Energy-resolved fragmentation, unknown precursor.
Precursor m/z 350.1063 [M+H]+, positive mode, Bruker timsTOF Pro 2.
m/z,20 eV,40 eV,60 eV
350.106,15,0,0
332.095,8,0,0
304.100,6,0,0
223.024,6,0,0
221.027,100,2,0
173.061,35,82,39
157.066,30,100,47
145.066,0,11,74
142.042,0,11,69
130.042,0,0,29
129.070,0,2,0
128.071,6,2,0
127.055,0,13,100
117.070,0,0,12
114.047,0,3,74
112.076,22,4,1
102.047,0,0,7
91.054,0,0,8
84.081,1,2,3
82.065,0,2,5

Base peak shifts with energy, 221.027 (C11H9O3S+) first, then 127.055 (C10H7+) at the top of the ramp.
Question: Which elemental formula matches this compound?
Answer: C17H19NO5S
Question: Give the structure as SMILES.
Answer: c1cccc2c(S(=O)(=O)N3CCC(C(=O)O)CC3)ccc(OC)c12
